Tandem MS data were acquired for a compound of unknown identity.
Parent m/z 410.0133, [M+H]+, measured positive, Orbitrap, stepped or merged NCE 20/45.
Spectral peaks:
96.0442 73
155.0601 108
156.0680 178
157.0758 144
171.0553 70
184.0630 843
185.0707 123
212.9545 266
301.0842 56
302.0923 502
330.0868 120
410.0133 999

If [M+H]+ is correct, the neutral compound is 410.0133 - 1.0073 = 409.0060 Da.
The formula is C19H12BrN3O3 (-0.4 ppm, RDBE 15).
My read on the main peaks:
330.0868 C19H12N3O3+, loss of hydrogen bromide (BrH)
302.0923 C18H12N3O2+, loss of CHBrO
301.0842 C18H11N3O2+, loss of CH2BrO
185.0707 C11H9N2O+, loss of C8H4BrNO2
184.0630 C11H8N2O+, loss of C8H5BrNO2
157.0758 C10H9N2+, loss of C9H4BrNO3
156.0680 C10H8N2+, loss of C9H5BrNO3
155.0601 C10H7N2+, loss of C9H6BrNO3
Possible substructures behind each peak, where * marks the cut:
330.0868 *c1cc2c(cc1C=Nc1c(-c3ccco3)nc3ccccn13)OCO2
185.0707 *c1c(-c2ccco2)nc2ccccn12
184.0630 *c1c(-c2ccco2)nc2ccccn12
Structure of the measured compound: N-[(6-bromo-1,3-benzodioxol-5-yl)methylene]-N-[2-(2-furyl)imidazo[1,2-a]pyridin-3-yl]amine, C19H12BrN3O3, Brc1cc2c(cc1C=Nc1c(-c3ccco3)nc3ccccn13)OCO2.
